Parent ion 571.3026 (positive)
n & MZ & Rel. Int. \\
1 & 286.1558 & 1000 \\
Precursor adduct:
[2M+H]+
Neutral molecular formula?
C16H19N3O2
Molecular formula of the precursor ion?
C32H39N6O4+
Key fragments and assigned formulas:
286.1558 C16H20N3O2+
Instrument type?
Bruker timsTOF Pro 2
Energy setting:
20 eV
CCS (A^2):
256.6
